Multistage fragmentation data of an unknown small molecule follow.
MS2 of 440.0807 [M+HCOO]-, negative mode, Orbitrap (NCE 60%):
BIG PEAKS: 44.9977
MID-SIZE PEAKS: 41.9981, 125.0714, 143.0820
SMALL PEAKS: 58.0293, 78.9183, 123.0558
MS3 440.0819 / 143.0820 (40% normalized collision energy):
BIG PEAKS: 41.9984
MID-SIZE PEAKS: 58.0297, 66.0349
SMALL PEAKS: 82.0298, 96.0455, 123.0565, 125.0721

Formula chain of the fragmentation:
C18H23BrN3O5-, minus C12H12BrNO3 gives C6H11N2O2-
formula	C17H22BrN3O3
smiles	C1C(O)C(CC(N)=O)CN1C(=O)NCC1(c2cccc(Br)c2)CC1
